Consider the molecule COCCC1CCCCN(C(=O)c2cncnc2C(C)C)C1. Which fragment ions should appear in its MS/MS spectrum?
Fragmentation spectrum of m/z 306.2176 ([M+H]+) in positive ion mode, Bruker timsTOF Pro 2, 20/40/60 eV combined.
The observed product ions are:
# Major
149.0715 [C8H9N2O+], 306.2181 [C17H28N3O2+], 274.1918 [C16H24N3O+], 131.0607 [C8H7N2+]
# Moderate
104.0496 [C7H6N+], 121.0764 [C7H9N2+], 158.1547 [C9H20NO+], 156.1388 [C9H18NO+], 94.0652 [C6H8N+], 124.1124 [C8H14N+]
CCS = 172.4
